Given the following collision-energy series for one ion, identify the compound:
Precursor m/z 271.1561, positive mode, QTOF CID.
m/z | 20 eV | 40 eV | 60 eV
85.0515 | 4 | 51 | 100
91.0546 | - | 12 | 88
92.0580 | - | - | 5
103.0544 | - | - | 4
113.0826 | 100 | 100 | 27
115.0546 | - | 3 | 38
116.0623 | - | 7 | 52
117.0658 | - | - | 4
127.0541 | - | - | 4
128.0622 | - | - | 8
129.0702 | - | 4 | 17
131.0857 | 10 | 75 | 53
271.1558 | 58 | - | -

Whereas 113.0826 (C4H9N4+) is the most intense fragment under gentle conditions, 85.0515 (C2H5N4+) prevails under harsh ones.
- Which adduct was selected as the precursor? [M+H]+
- List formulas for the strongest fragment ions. 131.0857 C10H11+; 129.0702 C10H9+; 116.0623 C9H8+; 115.0546 C9H7+; 113.0826 C4H9N4+; 91.0546 C7H7+; 85.0515 C2H5N4+
- Deduce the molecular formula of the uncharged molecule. C15H18N4O
- Propose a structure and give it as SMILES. CCn1cnnc1NC(=O)Cc1ccc2c(c1)CCC2
